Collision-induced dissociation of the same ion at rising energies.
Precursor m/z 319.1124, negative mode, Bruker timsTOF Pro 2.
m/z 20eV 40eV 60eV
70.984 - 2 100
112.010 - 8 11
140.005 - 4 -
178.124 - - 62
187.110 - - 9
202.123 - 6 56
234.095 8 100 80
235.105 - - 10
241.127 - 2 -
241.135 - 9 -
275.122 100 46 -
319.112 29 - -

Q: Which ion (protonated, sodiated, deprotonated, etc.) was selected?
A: [M-H]-
Q: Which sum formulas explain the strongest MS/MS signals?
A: 275.122 C15H19N2OS-; 178.124 C11H16NO-; 112.010 C4H4N2S-
Q: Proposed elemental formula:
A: C16H20N2O3S
Q: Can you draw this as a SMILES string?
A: O=C(O)c1csc(CNC(=O)C23CC4CC(CC(C4)C2)C3)n1
